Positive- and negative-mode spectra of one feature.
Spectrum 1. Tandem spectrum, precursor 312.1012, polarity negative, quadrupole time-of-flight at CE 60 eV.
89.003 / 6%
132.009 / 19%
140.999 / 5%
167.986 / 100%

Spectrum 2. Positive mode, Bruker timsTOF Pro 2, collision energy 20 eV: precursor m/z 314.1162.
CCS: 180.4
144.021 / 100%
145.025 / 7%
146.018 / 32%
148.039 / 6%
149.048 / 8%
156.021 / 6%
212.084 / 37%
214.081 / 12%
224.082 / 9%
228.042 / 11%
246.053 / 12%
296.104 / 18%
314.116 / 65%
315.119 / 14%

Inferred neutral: 313.1085 from 312.1012 as [M-H]-, 313.1089 from 314.1162 as [M+H]+
{"formula": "C15H20ClNO4", "fragments": "from the [M-H]- precursor, 167.986 C7H3ClNO2-; 132.009 C7H2NO2-; 89.003 C6HO-", "smiles": "O=C(COCCO)Nc1ccc(OC2CCCC2)c(Cl)c1"}
